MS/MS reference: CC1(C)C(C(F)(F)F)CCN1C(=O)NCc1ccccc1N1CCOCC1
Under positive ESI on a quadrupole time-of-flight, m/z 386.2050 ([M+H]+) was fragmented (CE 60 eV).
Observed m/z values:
#Peak m/z;Relative intensity [%]
91.055;14
105.071;2
109.045;2
111.061;5
117.058;11
118.066;37
120.082;23
130.066;9
131.072;17
132.063;11
132.081;11
133.089;7
134.097;4
146.097;34
148.113;35
152.069;100
164.108;9
176.108;40
Ion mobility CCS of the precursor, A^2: 183.6
